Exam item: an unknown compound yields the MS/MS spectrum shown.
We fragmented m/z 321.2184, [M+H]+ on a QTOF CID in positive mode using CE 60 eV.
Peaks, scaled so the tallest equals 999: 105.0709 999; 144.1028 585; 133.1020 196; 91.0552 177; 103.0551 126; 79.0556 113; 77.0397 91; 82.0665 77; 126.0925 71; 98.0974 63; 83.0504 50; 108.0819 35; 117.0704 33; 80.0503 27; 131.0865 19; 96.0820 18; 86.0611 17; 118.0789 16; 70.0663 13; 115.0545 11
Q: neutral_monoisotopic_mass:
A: 320.2100
Q: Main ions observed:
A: 144.1028 C7H14NO2+, 133.1020 C10H13+, 105.0709 C8H9+
Q: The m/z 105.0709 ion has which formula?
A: C8H9+
Q: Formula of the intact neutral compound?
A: C18H28N2O3
Q: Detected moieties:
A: amide; alcohol; tertiary amine; benzene ring; pyrrolidine
Q: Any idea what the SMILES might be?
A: CCc1ccc(C(C)NC(=O)C(C)N2CC(O)CC2CO)cc1
